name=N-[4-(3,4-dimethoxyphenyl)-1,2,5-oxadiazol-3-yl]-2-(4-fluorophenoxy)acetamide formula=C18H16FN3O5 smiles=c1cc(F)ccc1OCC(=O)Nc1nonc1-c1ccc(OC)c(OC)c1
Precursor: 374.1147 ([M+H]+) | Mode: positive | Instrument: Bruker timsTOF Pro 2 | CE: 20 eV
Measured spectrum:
125.0402, 12.9% | 163.0676, 25.6% | 165.0553, 4.7% | 180.0660, 6.9% | 192.0667, 2.7% | 203.0699, 4.4% | 204.0793, 4.1% | 205.0722, 6.3% | 206.0924, 2.2% | 207.0765, 3.9% | 217.0849, 2.1% | 222.0882, 3.5% | 233.0927, 100.0% | 344.1166, 11.6% | 374.1145, 6.2%
CCS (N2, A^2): 184.1
